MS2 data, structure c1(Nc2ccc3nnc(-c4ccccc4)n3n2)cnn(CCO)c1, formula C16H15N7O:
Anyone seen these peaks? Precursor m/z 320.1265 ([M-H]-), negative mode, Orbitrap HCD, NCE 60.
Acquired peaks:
[236.093=44  210.078=38(C11H8N5-)  208.087=22  195.067=1000(C11H7N4-)  168.056=40  167.061=184  140.050=35  116.050=79  116.025=30  105.045=30  92.025=25(C4H2N3-)  67.030=28(C3H3N2-)  64.019=63(C4H2N-)]
